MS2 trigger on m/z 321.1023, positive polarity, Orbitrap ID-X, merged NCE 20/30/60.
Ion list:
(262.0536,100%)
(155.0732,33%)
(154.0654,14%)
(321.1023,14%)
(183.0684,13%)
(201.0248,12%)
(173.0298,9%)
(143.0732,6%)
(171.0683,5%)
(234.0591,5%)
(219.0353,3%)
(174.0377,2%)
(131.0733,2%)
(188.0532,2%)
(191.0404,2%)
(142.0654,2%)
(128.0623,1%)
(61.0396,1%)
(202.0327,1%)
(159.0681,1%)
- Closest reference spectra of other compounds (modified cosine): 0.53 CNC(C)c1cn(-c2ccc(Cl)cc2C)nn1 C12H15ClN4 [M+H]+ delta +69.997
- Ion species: [M+H]+
- Candidate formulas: C10H19ClF2N2O5 (-0.1 ppm), C7H22ClN6O2PS (-0.3 ppm), C14H16N4O3S (+2.2 ppm), C11H20ClF3N2OS (+4.1 ppm); 39 CHNOPSFCl formulas within 5 ppm
- Formula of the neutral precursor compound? C14H16N4O3S
- Which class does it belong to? Substituted pyrroles
- Compound: Eniporide
- SMILES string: Cc1cc(-n2cccc2)c(S(C)(=O)=O)cc1C(=O)N=C(N)N
